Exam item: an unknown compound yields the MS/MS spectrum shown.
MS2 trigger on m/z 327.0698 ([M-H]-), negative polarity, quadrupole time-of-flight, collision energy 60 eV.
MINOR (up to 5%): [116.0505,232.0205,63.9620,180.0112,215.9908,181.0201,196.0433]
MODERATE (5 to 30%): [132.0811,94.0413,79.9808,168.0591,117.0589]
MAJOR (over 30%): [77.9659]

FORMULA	C13H17ClN4O2S
SMILES	CC(C)c1ccc(Cl)c(S(=O)(=O)NC(C)c2nc[nH]n2)c1
